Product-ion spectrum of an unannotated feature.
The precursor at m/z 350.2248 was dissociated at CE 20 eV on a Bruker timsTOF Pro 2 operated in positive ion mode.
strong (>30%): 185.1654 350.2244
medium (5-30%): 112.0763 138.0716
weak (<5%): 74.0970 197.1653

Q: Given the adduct [M+H]+, what is the neutral mass? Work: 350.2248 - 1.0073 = 349.2175 Da.
Searched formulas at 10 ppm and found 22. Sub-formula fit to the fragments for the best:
C19H28FN3O2 +2.8 ppm, 100%
C11H27N9O4 -3.1 ppm, 85%
C22H27N3O +6.0 ppm, 85%
C12H25F2N9O +7.2 ppm, 100%
C14H31N5O3S +7.9 ppm, 100%
Fragment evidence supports C19H28FN3O2 and C12H25F2N9O equally; accepted formula C19H28FN3O2 at +2.8 ppm with RDBE 7.
Going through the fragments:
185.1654 C10H21N2O+, loss of C9H8FNO
138.0716 C8H9FN+, loss of C11H20N2O2
112.0763 C6H10NO+, loss of C13H19FN2O
For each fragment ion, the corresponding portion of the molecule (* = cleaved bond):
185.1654 *N1CCC(C(=O)N(C)C(C)C)CC1
138.0716 *CNc1ccc(F)c(C)c1
With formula C19H28FN3O2, the structure that explains the spectrum is N(CC(=O)N1CCC(C(=O)N(C)C(C)C)CC1)c1ccc(F)c(C)c1.
Isomeric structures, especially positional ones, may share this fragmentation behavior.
